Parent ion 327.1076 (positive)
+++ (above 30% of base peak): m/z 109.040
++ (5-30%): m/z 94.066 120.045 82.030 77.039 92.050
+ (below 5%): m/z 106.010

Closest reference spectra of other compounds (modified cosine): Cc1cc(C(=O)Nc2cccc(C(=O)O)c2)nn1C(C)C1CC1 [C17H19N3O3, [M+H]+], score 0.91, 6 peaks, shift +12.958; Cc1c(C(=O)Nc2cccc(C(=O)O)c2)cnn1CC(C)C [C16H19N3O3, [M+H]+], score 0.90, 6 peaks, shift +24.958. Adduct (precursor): [M+H]+. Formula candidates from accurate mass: C9H16F6N4S (+1.0 ppm), C14H13F3N4O2 (+3.9 ppm), C10H19ClF4N2O3 (-5.2 ppm), C11H14N6O6 (+8.7 ppm); 65 CHNOPSFCl formulas within 10 ppm. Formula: C14H13F3N4O2. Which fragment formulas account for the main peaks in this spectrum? 120.045 C7H6NO+; 106.010 C3H2F2NO+. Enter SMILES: Cc1[nH]ncc1C(=O)Nc1ccc(C(=O)NCC(F)(F)F)cc1. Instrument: Bruker timsTOF Pro 2. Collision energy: 60 eV. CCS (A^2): 181.9.
